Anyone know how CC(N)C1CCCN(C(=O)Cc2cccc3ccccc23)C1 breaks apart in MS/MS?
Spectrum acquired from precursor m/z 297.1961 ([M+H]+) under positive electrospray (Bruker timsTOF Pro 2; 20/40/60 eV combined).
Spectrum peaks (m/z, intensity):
mz_values = [112.113, 115.055, 129.140, 141.071, 182.097, 210.092, 280.170, 297.197];
intensity_values = [0.424, 0.159, 0.023, 1.000, 0.067, 0.025, 0.763, 0.733];
ann = ["C7H14N+", "", "C7H17N2+", "C11H9+", "C13H12N+", "C14H12NO+", "C19H22NO+", "C19H25N2O+"]
Ion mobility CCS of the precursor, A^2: 165.1
